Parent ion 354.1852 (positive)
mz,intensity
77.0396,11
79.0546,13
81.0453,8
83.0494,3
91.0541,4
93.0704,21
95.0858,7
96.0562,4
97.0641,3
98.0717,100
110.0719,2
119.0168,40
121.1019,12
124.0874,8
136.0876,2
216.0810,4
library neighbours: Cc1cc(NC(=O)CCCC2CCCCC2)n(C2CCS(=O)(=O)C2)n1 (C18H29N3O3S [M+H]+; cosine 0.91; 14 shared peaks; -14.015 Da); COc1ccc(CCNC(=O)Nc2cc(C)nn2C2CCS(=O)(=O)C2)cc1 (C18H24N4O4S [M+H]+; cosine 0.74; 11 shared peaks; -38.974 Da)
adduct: [M+H]+
neutral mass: 353.1773
formula: C17H27N3O3S
fragments: 121.1019 C9H13+; 119.0168 C4H7O2S+; 98.0717 C4H8N3+; 93.0704 C7H9+; 79.0546 C6H7+
smiles: Cc1cc(NC(=O)CCC2CCCCC2)n(C2CCS(=O)(=O)C2)n1
instrument: Bruker timsTOF Pro 2
collision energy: 60 eV
ccs: 189.8
